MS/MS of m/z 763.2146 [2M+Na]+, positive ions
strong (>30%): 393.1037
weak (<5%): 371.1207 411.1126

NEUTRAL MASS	370.1129
FORMULA	C20H16F2N2O3
INSTRUMENT	Bruker timsTOF Pro 2
COLLISION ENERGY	20/40/60 eV combined
CCS	275.7
